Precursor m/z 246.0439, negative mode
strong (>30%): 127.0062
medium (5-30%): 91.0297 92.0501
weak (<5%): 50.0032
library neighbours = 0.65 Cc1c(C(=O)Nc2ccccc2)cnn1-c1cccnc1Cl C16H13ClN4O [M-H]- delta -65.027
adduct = [M-H]-
neutral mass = 247.0512
candidate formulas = C12H10ClN3O (-0.3 ppm), C10H6FN5O2 (+2.5 ppm), C6H11F2NO7 (+3.3 ppm), C10H14FNOS2 (+4.4 ppm); 11 CHNOPSFCl formulas within 5 ppm
formula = C12H10ClN3O
fragments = 127.0062 C5H4ClN2-, 92.0501 C6H6N-, 91.0297 C5H3N2-
groups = urea, benzene ring, pyridine, aryl chloride
smiles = c1ccc(NC(=O)Nc2ccnc(Cl)c2)cc1
name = Forchlorfenuron
instrument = Orbitrap ID-X
collision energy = merged NCE 15/20/60
